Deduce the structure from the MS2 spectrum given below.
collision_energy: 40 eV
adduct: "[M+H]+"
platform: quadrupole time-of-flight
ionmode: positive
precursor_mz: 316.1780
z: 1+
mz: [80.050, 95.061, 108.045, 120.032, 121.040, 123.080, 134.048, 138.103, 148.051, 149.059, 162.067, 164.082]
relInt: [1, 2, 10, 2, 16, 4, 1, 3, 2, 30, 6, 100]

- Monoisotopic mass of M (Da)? 315.1695
- Formula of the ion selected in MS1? C16H22N5O2+
- Annotate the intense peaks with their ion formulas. 164.082 C8H10N3O+; 162.067 C8H8N3O+; 121.040 C6H5N2O+; 108.045 C6H6NO+
- Label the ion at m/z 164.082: C8H10N3O+
- Anyone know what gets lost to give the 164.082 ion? C8H12N2O
- From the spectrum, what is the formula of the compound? C16H21N5O2
- In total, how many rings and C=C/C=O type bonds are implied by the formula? 9
- What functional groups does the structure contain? aniline nitrogen, urea, pyridine
- Predicted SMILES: CCOc1ncccc1CNC(=O)Nc1ccc(N(C)C)nc1
